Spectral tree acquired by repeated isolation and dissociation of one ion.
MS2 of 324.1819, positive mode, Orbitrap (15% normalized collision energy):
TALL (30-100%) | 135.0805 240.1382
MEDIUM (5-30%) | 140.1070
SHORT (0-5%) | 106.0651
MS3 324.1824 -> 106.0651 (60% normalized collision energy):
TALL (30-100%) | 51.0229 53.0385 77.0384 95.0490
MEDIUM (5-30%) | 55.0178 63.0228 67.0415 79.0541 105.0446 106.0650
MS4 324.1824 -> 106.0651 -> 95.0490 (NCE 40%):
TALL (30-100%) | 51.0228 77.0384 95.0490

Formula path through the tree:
C18H22N5O+ -(C11H14N4O)-> C7H8N+
1. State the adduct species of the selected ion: [M+H]+
2. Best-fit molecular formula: C18H21N5O
3. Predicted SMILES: CCOc1ccc(CNc2ccc(CNc3ncn[nH]3)cc2)cc1
4. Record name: N-{4-[(4-ethoxybenzyl)amino]benzyl}-1H-1,2,4-triazol-5-amine
